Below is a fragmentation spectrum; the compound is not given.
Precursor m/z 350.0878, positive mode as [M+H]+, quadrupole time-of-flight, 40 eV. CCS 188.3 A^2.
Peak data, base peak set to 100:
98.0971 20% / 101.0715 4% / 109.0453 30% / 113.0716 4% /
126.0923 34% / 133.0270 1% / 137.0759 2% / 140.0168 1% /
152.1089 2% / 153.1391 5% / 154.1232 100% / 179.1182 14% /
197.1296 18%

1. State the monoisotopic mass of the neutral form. 349.0796
2. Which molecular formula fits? C14H17F2NO5S
3. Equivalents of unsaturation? 6
4. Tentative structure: COCc1cc(C(=O)O)cc(S(=O)(=O)NC2(C)CC(F)(F)C2)c1
